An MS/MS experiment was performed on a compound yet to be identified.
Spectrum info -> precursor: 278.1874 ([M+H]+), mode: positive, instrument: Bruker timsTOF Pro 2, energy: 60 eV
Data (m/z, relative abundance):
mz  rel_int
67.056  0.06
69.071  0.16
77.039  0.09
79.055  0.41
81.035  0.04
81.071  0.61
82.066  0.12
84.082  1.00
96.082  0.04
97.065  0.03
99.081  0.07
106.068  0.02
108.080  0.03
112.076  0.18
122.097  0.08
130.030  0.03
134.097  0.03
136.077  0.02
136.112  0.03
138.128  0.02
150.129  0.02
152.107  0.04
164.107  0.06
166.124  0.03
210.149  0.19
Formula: C15H23N3O2
Smiles: CC1(C(=O)N2CCCC2Cn2cccn2)CCOCC1
